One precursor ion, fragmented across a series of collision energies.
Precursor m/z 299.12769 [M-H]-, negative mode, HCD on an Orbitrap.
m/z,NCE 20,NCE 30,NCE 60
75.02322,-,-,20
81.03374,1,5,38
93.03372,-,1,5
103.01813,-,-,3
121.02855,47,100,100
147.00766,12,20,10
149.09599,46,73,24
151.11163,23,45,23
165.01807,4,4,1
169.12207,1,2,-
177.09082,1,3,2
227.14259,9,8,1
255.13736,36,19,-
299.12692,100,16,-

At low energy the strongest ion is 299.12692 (C18H19O4-), but at high energy 121.02855 (C7H5O2-) outgrows it.
formula	C18H20O4
smiles	O=C(O)c1ccccc1C(=O)OC1CC2CC1C1CCCC21
